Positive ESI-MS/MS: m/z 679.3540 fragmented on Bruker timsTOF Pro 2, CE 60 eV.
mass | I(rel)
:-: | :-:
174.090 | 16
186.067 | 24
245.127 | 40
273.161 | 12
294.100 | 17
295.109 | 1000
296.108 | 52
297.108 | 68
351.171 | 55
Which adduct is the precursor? [2M+Na]+. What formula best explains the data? C16H28N2O3S. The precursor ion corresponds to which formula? C32H56N4NaO6S2+. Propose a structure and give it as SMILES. CC(C)(C)S(=O)CCNC(=O)C1CCCN(C(=O)C2CC2)C1.
